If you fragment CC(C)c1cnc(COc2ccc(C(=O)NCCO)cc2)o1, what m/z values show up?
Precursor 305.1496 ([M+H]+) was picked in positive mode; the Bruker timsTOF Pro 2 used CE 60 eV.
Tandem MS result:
strong (>30%): 121.0289 110.0602 94.0651 93.0338 81.0575 80.0498
medium (5-30%): 124.0756 96.0809 82.0648 79.0545 77.0390 65.0386
Collision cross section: 183.4
